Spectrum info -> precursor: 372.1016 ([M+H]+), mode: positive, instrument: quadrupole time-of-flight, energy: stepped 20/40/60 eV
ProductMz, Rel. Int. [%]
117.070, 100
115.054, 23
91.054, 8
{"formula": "C18H17N3O4S", "smiles": "CN(C1Cc2ccccc2C1)S(=O)(=O)c1ccc2[nH]c(=O)[nH]c(=O)c2c1", "name": "N-(2,3-dihydro-1H-inden-2-yl)-N-methyl-2,4-dioxo-1,2,3,4-tetrahydroquinazoline-6-sulfonamide"}
